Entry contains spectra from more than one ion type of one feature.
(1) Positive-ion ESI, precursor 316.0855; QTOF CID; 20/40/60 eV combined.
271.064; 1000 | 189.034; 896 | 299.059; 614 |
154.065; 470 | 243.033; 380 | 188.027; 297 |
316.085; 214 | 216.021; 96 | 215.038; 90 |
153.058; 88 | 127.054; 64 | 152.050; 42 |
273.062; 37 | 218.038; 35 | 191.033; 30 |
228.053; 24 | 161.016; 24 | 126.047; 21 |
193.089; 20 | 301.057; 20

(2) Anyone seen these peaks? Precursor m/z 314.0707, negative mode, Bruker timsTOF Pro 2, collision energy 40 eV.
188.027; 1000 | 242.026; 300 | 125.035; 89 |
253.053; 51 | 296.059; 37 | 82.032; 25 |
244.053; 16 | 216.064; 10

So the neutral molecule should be 315.0782 from 316.0855 as [M+H]+, 315.0780 from 314.0707 as [M-H]-.
{"formula": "C16H14ClN3O2", "fragments": "from the [M-H]- precursor, 296.059 C16H11ClN3O-; 253.053 C15H10ClN2-; 188.027 C11H7ClN-; 125.035 C5H5N2O2-", "smiles": "NC(=O)C1(NC(=O)c2cncc(-c3ccc(Cl)cc3)c2)CC1"}
